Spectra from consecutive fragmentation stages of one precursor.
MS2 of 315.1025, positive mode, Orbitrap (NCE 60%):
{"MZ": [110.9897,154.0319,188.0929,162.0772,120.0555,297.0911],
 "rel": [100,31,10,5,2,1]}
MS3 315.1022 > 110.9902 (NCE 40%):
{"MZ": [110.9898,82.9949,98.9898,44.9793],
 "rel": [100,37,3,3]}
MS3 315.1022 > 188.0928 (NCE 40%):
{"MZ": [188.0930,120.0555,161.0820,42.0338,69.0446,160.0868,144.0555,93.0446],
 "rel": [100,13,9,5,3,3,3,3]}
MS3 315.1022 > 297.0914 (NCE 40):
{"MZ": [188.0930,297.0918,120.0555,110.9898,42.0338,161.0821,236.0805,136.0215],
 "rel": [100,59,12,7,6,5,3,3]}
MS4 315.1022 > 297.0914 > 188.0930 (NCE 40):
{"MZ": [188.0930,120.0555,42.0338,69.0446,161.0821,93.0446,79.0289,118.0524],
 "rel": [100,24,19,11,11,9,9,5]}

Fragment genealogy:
C14H15N6OS+ -(C9H12N6)-> C5H3OS+
C14H15N6OS+ -(C5H5NOS)-> C9H10N5+
C14H15N6OS+ -(H2O)-> C14H13N6S+ -(C5H3NS)-> C9H10N5+
Precursor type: [M+H]+
What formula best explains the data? C14H14N6OS
Translate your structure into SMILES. O=C(NCCNc1ccc(-n2cccn2)nn1)c1cccs1
